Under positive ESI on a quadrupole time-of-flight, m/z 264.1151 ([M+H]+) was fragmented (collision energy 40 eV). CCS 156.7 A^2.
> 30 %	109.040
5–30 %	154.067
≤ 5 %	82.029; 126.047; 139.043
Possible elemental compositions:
C15H18ClNO (+0.5 ppm), C10H15F2N3O3 (-1.2 ppm), C13H14FN3O2 (+3.1 ppm), C12H19ClFNO2 (-3.8 ppm), C8H15ClFN7 (+6.4 ppm); 16 CHNOPSFCl formulas within 10 ppm
Deduce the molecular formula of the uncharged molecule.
C13H14FN3O2
Which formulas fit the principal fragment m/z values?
154.067 C8H9FNO+; 139.043 C7H6FNO+; 109.040 C5H5N2O+
Translate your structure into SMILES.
COc1ccc(N(C)C(=O)c2cnn(C)c2)cc1F
